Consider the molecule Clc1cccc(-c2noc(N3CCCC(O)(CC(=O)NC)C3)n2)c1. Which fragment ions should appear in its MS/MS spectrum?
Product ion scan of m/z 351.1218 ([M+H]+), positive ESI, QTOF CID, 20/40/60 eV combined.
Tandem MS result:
**S [> 30 %]** 81.0698 [C6H9+]; 96.0808 [C6H10N+]; 110.9998 [C6H4Cl+]; 179.0013 [C8H4ClN2O+]; 181.0978; 199.1085; 333.1114 [C16H18ClN4O2+]; 351.1224 [C16H20ClN4O3+]
**M [5–30 %]** 79.0542 [C6H7+]; 110.0604 [C6H8NO+]; 122.0602 [C7H8NO+]; 124.0759 [C7H10NO+]; 138.0919 [C8H12NO+]; 153.0219 [C7H6ClN2+]
Ion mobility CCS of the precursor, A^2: 177.6
